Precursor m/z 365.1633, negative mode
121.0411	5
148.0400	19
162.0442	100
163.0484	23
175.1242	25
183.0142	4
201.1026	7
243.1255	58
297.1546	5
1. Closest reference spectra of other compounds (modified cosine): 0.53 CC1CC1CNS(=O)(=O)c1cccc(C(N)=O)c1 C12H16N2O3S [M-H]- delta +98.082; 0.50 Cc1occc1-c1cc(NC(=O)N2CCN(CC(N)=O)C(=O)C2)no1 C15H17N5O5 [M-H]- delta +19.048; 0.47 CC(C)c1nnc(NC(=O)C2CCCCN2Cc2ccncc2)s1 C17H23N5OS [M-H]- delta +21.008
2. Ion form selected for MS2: [M-H]-
3. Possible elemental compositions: C20H22N4O3 (+3.8 ppm), C10H20F2N10O3 (+4.9 ppm), C20H30O2S2 (+5.1 ppm), C14H27FN4O4S (-8.5 ppm); 62 CHNOPSFCl formulas within 10 ppm
4. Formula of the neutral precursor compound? C20H22N4O3
5. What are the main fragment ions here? 243.1255 C13H15N4O-, 175.1242 C11H15N2-, 162.0442 C8H6N2O2-
6. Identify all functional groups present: aniline nitrogen; urea; benzene ring; piperazine; furan
7. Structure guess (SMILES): C1CN(C(=O)Nc2cc(-c3ccoc3C)on2)CCN1c1ccccc1C
8. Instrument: Bruker timsTOF Pro 2
9. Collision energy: 40 eV
10. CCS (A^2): 202.2
